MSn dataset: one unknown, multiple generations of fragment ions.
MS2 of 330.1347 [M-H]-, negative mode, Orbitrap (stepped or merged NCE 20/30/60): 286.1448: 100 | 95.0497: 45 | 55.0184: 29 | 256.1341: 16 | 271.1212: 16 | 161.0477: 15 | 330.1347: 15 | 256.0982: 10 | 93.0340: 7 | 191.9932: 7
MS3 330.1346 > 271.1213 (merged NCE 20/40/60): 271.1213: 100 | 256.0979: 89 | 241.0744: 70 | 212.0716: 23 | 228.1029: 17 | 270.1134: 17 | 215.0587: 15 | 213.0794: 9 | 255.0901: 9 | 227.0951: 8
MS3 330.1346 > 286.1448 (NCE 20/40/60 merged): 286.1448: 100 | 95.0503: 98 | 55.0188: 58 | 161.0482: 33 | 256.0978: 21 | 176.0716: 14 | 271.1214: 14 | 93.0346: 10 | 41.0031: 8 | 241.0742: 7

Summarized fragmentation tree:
C18H20NO5- -(C2H3O2)-> C16H17NO3-
C18H20NO5- -(CO2)-> C17H20NO3-
FORMULA: C18H21NO5
SMILES: COc1cc2c(cc1OC)CN(C(C)c1ccc(C(=O)O)o1)CC2
